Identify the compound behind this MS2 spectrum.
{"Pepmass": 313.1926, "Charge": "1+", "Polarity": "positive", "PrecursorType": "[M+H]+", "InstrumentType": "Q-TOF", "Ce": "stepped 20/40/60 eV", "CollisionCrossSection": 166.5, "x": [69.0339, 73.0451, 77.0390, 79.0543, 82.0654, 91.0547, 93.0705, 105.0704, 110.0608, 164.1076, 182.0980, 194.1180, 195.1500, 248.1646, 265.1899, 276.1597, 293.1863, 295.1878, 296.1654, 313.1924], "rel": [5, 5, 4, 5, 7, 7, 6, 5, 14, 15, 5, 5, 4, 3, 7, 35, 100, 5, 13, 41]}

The [M+H]+ assignment implies a neutral mass of 313.1926 - 1.0073 = 312.1853 Da.
Candidate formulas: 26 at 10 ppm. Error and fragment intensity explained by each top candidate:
C9H25FN8OS -0.9 ppm, 79%
C16H25FN2O3 +1.3 ppm, 84%
C10H26FN6O2P +4.6 ppm, 79%
C9H22F2N8O2 +6.2 ppm, 73%
Formula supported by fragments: C16H25FN2O3, +1.3 ppm, RDBE 5.
MS2 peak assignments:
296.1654 C16H23FNO3+, loss of ammonia (H3N)
293.1863 C16H25N2O3+, loss of hydrogen fluoride (FH)
276.1597 C16H22NO3+, loss of FH4N
265.1899 C15H25N2O2+, loss of CHFO
182.0980 C10H13FNO+, loss of C6H13NO2
91.0547 C7H7+, loss of C9H19FN2O3
82.0654 C5H8N+, loss of C11H18FNO3
Possible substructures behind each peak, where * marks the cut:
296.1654 *C(=O)C1CCOC1CC1CCN(C(=O)C2(F)CCC2)CC1
293.1863 *C1(C(=O)N2CCC(CC3OCCC3C(N)=O)CC2)CCC1
276.1597 *C(=O)C1CCOC1CC1CCN(C(=O)C2(*)CCC2)CC1
182.0980 *C1CCN(C(=O)C2(F)CCC2)CC1
Structure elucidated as NC(=O)C1CCOC1CC1CCN(C(=O)C2(F)CCC2)CC1; its formula is C16H25FN2O3.
